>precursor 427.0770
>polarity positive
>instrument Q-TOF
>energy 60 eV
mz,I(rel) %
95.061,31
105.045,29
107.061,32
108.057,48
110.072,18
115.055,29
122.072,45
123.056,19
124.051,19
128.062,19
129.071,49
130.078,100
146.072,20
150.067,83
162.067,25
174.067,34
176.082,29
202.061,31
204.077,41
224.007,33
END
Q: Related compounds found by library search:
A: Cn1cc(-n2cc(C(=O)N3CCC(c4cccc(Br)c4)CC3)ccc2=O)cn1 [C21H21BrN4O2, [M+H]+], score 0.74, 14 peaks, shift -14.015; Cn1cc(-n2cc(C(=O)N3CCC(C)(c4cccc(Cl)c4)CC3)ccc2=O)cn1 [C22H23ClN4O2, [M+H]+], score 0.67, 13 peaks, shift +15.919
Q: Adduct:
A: [M+H]+
Q: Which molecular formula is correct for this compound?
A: C20H19BrN4O2
Q: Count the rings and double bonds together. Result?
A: 13
Q: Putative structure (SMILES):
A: CC1Cc2ccc(Br)cc2CN1C(=O)c1ccc(=O)n(-c2cnn(C)c2)c1
